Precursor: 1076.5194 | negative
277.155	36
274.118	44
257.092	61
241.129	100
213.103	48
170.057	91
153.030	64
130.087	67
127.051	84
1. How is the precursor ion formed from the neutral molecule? [M-H]-
2. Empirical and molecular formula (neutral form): C50H71N13O14
3. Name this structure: Nucleoprotein (396-404)
4. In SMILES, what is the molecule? CCC(C)C(NC(=O)C(Cc1ccccc1)NC(=O)C(CCC(N)=O)NC(=O)CNC(=O)C(CC(N)=O)NC(=O)C(CCC(N)=O)NC(=O)C1CCCN1C(=O)C(CCC(N)=O)NC(=O)C(N)Cc1ccccc1)C(=O)O
5. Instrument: Orbitrap ID-X
6. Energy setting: NCE 45%
